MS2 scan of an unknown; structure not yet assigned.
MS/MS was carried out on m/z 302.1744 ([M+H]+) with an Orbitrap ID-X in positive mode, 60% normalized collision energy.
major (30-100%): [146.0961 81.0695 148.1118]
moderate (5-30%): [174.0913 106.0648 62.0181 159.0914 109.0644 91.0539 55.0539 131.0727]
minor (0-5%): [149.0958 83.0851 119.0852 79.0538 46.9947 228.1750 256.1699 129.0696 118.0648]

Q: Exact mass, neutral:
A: 301.1678
Q: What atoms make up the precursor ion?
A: C18H24NO3+
Q: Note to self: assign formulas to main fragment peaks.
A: 174.0913 C11H12NO+, 148.1118 C10H14N+, 146.0961 C10H12N+, 109.0644 C7H9O+, 106.0648 C7H8N+, 91.0539 C7H7+, 81.0695 C6H9+, 55.0539 C4H7+
Q: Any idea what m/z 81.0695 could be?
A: C6H9+
Q: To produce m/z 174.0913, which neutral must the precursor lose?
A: C7H12O2
Q: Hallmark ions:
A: 91.0539 = benzyl/tropylium
Q: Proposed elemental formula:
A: C18H23NO3
Q: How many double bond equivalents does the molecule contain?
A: 8
Q: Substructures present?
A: carboxylic acid; amide; benzene ring
Q: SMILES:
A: O=C(O)C1CCCCC1C(=O)Nc1ccc2c(c1)CCCC2
